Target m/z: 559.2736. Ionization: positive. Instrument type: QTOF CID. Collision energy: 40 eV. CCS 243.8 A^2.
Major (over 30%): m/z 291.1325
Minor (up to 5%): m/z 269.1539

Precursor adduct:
[2M+Na]+
What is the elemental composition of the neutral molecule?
C13H20N2O4
Main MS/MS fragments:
291.1325 C13H20N2NaO4+
